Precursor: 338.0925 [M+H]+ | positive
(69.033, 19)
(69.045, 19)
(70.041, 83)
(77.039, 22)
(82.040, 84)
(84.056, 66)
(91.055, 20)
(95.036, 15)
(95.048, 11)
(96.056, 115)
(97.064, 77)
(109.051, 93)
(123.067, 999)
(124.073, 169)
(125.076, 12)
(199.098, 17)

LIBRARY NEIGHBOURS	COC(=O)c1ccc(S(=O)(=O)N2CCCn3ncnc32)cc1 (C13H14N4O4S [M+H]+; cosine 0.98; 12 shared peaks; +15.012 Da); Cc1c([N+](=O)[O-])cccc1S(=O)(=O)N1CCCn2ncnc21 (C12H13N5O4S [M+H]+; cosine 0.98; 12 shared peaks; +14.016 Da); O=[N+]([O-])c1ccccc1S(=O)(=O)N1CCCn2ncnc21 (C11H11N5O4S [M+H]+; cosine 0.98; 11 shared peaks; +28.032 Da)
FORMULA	C13H15N5O4S
FRAGMENTS	123.067 C5H7N4+, 109.051 C4H5N4+, 96.056 C4H6N3+, 82.040 C3H4N3+, 70.041 C2H4N3+
GROUPS	nitro; sulfonamide; benzene ring
NAME	4-(4,5-dimethyl-2-nitrobenzenesulfonyl)-4H,5H,6H,7H-[1,2,4]triazolo[1,5-a]pyrimidine
SMILES	Cc1cc([N+](=O)[O-])c(S(=O)(=O)N2CCCn3ncnc32)cc1C
INSTRUMENT	Bruker timsTOF Pro 2
COLLISION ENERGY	60 eV
CCS	169.4
